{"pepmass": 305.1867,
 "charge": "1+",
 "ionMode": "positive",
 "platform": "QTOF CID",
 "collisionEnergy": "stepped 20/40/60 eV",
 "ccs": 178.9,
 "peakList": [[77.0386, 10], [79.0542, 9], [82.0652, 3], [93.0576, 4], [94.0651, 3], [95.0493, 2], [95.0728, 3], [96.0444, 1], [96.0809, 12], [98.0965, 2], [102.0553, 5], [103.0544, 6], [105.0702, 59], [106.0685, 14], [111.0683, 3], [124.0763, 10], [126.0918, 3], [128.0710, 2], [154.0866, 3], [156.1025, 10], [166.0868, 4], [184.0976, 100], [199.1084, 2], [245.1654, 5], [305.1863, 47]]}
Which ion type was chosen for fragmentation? [M+H]+. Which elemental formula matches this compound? C17H24N2O3. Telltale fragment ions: 77.0386 = phenyl. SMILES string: COC(=O)CN1CCC(C(=O)NCc2ccc(C)cc2)CC1.
